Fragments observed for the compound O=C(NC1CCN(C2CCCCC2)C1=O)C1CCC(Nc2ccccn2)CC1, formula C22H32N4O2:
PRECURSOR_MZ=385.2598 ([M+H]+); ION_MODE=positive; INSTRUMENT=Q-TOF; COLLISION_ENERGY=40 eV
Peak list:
81.070 (4), 95.061 (20), 112.112 (10), 121.040 (4), 183.150 (25), 185.108 (4), 203.119 (100), 367.249 (10)
